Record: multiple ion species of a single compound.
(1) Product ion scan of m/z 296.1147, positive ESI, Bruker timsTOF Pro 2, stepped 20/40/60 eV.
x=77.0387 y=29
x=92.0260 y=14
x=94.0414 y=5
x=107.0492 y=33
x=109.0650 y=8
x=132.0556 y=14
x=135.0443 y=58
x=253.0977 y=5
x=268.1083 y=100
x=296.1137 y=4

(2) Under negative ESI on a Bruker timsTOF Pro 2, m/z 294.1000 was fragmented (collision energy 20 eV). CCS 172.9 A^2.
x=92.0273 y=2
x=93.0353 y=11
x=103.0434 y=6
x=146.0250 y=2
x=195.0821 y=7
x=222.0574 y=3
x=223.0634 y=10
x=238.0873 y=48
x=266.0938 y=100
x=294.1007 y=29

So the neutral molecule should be 295.1074 from 296.1147 as [M+H]+; 295.1073 from 294.1000 as [M-H]-.
1. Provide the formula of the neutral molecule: C15H13N5O2
2. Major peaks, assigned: from the [M+H]+ precursor, 135.0443 C8H7O2+, 109.0650 C7H9O+, 107.0492 C7H7O+, 77.0387 C6H5+
3. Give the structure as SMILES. COc1cccc(C(=O)Nc2ccc(-c3nnn[nH]3)cc2)c1
